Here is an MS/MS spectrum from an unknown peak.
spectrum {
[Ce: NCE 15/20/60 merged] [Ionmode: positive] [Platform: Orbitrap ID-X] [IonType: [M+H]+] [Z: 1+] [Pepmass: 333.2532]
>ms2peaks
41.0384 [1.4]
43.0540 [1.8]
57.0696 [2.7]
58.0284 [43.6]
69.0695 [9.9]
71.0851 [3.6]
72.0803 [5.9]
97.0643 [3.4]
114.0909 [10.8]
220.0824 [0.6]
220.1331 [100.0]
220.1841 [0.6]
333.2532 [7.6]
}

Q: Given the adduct [M+H]+, what is the neutral mass? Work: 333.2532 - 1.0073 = 332.2459 Da.
5 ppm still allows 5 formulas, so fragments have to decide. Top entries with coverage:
C15H33ClN6 +1.2 ppm, 68%
C20H32N2O2 -1.4 ppm, 99%
C13H32N8S -3.4 ppm, 68%
Unlike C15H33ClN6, C20H32N2O2 can explain m/z 58.0284, namely as C2H4NO+.
Of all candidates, C20H32N2O2 explains the product ions best (-1.4 ppm, RDBE 6).
Here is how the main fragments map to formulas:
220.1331 C13H18NO2+, loss of C7H15N
114.0909 C6H12NO+, loss of C14H21NO
97.0643 C6H9O+, loss of C14H24N2O
72.0803 C4H10N+, loss of C16H23NO2
71.0851 C5H11+, loss of C15H22N2O2
69.0695 C5H9+, loss of C15H24N2O2
58.0284 C2H4NO+, loss of C18H29NO
Answer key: N-tert-butyl-2-{4-[(cycloheptylamino)methyl]phenoxy}acetamide (C20H32N2O2); SMILES CC(C)(C)NC(=O)COc1ccc(CNC2CCCCCC2)cc1
